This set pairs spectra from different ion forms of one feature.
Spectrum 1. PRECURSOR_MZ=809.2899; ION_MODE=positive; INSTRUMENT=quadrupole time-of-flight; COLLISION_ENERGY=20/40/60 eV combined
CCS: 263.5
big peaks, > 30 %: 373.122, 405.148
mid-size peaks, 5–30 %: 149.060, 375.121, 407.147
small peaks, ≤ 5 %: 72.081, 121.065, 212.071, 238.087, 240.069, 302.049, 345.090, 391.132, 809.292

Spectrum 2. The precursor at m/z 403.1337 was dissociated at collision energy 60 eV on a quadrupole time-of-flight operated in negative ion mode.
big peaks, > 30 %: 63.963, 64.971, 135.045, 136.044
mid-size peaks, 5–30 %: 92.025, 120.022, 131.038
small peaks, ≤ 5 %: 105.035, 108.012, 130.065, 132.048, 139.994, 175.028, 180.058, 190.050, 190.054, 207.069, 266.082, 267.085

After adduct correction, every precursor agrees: 404.1413 from 809.2899 as [2M+H]+, 404.1410 from 403.1337 as [M-H]-.
FORMULA	C20H24N2O5S
FRAGMENTS	from the [2M+H]+ precursor, 405.148 C20H25N2O5S+, 373.122 C19H21N2O4S+, 302.049 C15H12NO4S+, 238.087 C15H12NO2+, 149.060 C9H9O2+
SMILES	CCN(CC)S(=O)(=O)c1cccc(C(=O)NCc2ccc(C(=O)OC)cc2)c1
